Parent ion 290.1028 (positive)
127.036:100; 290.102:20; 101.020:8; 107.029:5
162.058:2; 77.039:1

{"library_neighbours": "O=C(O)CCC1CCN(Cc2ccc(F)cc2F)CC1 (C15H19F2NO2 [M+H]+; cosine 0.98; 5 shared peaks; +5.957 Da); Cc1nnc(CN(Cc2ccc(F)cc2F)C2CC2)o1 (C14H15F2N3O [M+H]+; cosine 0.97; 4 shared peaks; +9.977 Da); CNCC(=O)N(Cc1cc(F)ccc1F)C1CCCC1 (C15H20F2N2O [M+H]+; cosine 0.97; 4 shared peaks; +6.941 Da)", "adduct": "[M+H]+", "neutral_mass": "289.0948", "formula": "C13H17F2NO2S", "fragments": "127.036 C7H5F2+, 107.029 C7H4F+", "smiles": "c1(F)c(F)cccc1CN(CC)C1CCS(=O)(=O)C1", "instrument": "Bruker timsTOF Pro 2", "collision_energy": "stepped 20/40/60 eV", "ccs": "158.7"}
